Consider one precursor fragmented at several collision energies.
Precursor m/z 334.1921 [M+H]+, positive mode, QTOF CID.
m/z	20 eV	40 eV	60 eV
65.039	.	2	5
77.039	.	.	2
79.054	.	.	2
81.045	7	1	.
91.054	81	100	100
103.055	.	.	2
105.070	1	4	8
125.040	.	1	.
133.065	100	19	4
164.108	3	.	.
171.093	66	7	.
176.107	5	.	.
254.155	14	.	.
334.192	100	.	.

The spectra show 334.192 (C21H24N3O+) as the strongest signal at low energy, with 91.054 (C7H7+) taking its place at high energy.
Question: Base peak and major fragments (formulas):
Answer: 171.093 C11H11N2+, 133.065 C9H9O+, 91.054 C7H7+
Question: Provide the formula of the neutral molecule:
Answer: C21H23N3O
Question: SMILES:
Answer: Cc1ccc(C(=O)N(C)Cc2cnn(Cc3ccccc3)c2)cc1C
